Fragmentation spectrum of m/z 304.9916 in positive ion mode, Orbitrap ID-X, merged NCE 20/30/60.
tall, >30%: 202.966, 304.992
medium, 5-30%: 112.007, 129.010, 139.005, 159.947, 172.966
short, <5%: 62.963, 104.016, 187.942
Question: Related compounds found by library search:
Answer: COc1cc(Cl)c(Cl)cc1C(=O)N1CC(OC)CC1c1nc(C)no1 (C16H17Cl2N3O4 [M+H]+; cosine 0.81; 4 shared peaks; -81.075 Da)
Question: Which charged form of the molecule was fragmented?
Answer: [M+H]+
Question: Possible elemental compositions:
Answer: C11H7Cl2F5 (-0.6 ppm), C11H10Cl2N2O2S (+1.1 ppm), C11H3F3O7 (+4.1 ppm); 36 CHNOPSFCl formulas within 5 ppm
Question: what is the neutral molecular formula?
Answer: C11H10Cl2N2O2S
Question: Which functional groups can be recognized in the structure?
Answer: amide; methoxy; thioether; benzene ring; aryl chloride
Question: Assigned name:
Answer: 3,5-dichloro-N-(4,5-dihydro-1,3-thiazol-2-yl)-4-methoxybenzamide
Question: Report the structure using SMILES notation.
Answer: COc1c(Cl)cc(C(=O)NC2=NCCS2)cc1Cl
